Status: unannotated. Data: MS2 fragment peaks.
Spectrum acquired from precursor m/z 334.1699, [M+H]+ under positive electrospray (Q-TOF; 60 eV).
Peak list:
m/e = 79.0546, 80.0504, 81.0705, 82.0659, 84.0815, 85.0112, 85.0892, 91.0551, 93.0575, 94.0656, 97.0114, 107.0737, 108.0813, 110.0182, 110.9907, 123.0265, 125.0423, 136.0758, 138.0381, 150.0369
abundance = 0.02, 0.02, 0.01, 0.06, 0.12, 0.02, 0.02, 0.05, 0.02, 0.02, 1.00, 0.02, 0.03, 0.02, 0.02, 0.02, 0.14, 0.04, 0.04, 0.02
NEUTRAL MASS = 333.1623
PRECURSOR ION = C16H24N5OS+
FRAGMENTS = 138.0381 C7H8NS+, 125.0423 C7H9S+, 97.0114 C5H5S+, 84.0815 C5H10N+, 82.0659 C5H8N+
DIAGNOSTIC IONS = 84.0815 = tetrahydropyridinium (piperidine type)
FORMULA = C16H23N5OS
RDBE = 8
GROUPS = amide; secondary amine; piperidine; thiophene
SMILES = CCC(NC(=O)c1nnn(C2CCNCC2)c1C)c1cccs1
NAME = 5-methyl-1-(piperidin-4-yl)-N-[1-(thiophen-2-yl)propyl]-1H-1,2,3-triazole-4-carboxamide
